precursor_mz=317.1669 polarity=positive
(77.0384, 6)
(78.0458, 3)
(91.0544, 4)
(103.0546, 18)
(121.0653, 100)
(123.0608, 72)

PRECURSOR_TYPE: [M+H]+
Formula: C18H21FN2O2
What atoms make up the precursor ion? C18H22FN2O2+
Which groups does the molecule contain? methoxy; urea; benzene ring; aryl fluoride
Annotated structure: COc1ccc(CNC(=O)N(C)C(C)c2ccc(F)cc2)cc1
Name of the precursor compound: 1-[1-(4-fluorophenyl)ethyl]-3-[(4-methoxyphenyl)methyl]-1-methylurea
Which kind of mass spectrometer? Bruker timsTOF Pro 2
CE: 40 eV
CCS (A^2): 175.4
